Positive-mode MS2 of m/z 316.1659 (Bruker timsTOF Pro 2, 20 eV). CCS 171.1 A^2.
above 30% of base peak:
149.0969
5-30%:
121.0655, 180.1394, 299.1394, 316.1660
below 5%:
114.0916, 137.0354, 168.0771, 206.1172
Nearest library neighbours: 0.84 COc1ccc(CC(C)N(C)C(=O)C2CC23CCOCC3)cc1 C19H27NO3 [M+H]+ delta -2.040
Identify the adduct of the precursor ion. [M+H]+
Exact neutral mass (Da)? 315.1583
Candidate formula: C17H21N3O3
Annotate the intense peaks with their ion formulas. 299.1394 C17H19N2O3+, 180.1394 C11H18NO+, 168.0771 C7H10N3O2+, 149.0969 C10H13O+, 121.0655 C8H9O+
Are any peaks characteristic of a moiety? 121.0655 = methoxybenzyl
Annotation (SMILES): COc1ccc(CC(C)N(C)C(=O)c2cc(C(N)=O)c[nH]2)cc1
